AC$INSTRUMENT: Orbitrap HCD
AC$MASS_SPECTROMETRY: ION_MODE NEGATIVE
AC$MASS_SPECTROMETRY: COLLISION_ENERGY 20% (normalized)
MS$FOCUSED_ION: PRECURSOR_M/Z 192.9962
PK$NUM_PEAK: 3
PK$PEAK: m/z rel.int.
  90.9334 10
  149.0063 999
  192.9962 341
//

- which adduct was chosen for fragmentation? [M-H]-
- Formula: C9H6O3S
- Molecular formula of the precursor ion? C9H5O3S-
- Which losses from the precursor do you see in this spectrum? CO2 (carbon dioxide) to 149.0063
- Output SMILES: O=C(O)c1cc(O)c2ccsc2c1
